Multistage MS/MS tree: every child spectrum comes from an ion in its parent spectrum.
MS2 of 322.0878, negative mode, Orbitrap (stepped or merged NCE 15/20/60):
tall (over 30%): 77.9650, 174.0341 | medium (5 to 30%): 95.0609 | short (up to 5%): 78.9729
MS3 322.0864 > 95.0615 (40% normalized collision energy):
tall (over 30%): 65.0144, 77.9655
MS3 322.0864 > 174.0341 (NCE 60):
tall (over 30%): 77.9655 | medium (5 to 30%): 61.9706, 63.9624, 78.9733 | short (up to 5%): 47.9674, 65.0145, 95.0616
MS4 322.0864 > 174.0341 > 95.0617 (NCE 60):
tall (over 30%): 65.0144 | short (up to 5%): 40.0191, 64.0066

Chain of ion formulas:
C14H16N3O4S- -(C9H9NO4S)-> C5H7N2-
C14H16N3O4S- -(C9H8O2)-> C5H8N3O2S- -(HNO2S)-> C5H7N2-
{"adduct": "[M-H]-", "formula": "C14H17N3O4S", "smiles": "O=S(=O)(NCC(C(=O)O)c1ccccc1)c1cnn(C)c1C"}
